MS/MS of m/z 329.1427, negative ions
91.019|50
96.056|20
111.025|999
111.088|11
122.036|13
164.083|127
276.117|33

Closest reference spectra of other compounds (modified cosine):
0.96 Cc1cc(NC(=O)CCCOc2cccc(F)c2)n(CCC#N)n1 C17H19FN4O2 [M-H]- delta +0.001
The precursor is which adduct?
[M-H]-
What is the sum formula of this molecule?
C17H19FN4O2
Inferred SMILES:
Cc1cc(NC(=O)CCCOc2ccccc2F)n(CCC#N)n1
Instrument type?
Bruker timsTOF Pro 2
CE:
stepped 20/40/60 eV
CCS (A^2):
182.8
